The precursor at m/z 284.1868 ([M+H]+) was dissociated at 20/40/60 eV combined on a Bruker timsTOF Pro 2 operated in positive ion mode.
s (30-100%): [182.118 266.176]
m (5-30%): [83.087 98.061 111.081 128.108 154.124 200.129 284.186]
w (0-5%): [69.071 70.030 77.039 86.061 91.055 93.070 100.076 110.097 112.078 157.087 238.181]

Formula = C15H25NO4
Fragments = 266.176 C15H24NO3+, 200.129 C10H18NO3+, 182.118 C10H16NO2+, 154.124 C9H16NO+, 128.108 C7H14NO+, 111.081 C7H11O+, 98.061 C5H8NO+, 83.087 C6H11+
Smiles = CC(C)CC(CC(=O)O)C(=O)N1CCOCC2(CC2)C1
